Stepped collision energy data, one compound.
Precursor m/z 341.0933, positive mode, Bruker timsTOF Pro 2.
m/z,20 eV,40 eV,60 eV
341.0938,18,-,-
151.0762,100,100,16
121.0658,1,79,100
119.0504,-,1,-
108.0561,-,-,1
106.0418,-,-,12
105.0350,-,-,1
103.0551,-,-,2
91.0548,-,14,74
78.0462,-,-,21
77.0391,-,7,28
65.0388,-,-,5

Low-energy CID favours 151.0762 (C9H11O2+), whereas high-energy CID favours 121.0658 (C8H9O+).
Question: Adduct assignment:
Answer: [M+Na]+
Question: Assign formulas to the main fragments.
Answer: 151.0762 C9H11O2+; 121.0658 C8H9O+; 106.0418 C7H6O+; 91.0548 C7H7+; 78.0462 C6H6+; 77.0391 C6H5+
Question: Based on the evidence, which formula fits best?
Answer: C16H18N2O3S
Question: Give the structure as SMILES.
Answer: COc1ccc(CN(C(=O)C2CC2)c2nccs2)c(OC)c1
